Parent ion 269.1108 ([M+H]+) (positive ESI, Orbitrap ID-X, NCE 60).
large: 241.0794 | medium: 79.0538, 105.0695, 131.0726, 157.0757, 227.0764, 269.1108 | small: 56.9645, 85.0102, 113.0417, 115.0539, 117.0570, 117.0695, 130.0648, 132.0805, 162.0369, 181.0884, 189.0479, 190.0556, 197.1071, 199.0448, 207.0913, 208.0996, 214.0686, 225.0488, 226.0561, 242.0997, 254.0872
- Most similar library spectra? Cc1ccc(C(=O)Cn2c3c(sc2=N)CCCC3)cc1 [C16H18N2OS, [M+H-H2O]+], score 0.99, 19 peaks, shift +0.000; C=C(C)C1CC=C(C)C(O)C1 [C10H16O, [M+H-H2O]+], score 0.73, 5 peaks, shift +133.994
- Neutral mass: 268.1034
- Formula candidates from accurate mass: C16H16N2S (+0.4 ppm), C15H18ClFO (+1.9 ppm), C13H14F2N2O2 (+4.4 ppm); 11 CHNOPSFCl formulas within 5 ppm
- Give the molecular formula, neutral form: C16H16N2S
- Annotate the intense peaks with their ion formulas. 241.0794 C14H13N2S+; 226.0561 C13H10N2S+; 79.0538 C6H7+
- Losses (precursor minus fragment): C2H4 (ethylene) to 241.0794
- SMILES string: Cc1ccc(-c2cn3c4c(sc3n2)CCCC4)cc1
- Which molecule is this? Pifithrin-Beta
